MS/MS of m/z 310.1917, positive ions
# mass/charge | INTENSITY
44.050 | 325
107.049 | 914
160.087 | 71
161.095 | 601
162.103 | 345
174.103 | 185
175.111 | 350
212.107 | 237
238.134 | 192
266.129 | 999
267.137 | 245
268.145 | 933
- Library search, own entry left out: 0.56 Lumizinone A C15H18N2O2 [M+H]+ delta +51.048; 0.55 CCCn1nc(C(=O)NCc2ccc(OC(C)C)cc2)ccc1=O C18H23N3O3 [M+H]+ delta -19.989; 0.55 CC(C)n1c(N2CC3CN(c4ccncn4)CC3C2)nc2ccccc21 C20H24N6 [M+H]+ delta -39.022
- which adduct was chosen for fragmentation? [M+H]+
- From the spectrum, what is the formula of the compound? C19H23N3O
- Assign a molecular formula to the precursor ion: C19H24N3O+
- Label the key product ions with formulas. 268.145 C16H18N3O+, 266.129 C16H16N3O+, 162.103 C9H12N3+, 107.049 C7H7O+, 44.050 C2H6N+
- Are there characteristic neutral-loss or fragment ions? 107.049 = hydroxybenzyl
- Annotation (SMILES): CC(C)Oc1ccc(Cc2ccc(NC3=NCCN3)cc2)cc1
- Instrument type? Orbitrap ID-X
- Collision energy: NCE 60%
